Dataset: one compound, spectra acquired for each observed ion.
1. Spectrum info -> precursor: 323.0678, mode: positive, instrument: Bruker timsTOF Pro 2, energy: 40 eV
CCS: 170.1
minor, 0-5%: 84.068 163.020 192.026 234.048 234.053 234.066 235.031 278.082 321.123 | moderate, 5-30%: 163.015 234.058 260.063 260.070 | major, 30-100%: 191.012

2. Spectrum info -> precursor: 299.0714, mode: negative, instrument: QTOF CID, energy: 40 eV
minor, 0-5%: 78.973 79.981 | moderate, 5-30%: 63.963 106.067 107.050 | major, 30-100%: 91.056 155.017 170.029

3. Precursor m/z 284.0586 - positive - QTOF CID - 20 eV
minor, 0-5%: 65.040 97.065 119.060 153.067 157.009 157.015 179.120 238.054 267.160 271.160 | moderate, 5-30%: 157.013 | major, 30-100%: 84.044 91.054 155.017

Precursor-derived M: 300.0786 from 323.0678 as [M+Na]+, 300.0787 from 299.0714 as [M-H]-, 300.0779 from 284.0586 as [M+H-NH3]+.
1. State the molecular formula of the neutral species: C12H16N2O5S
2. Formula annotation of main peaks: from the [M+H-NH3]+ precursor, 155.017 C7H7O2S+; 91.054 C7H7+; 84.044 C4H6NO+
3. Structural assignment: Cc1ccc(S(=O)(=O)NC(CCC(N)=O)C(=O)O)cc1
4. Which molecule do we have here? 4-carbamoyl-2-(4-methylbenzenesulfonamido)butanoic acid
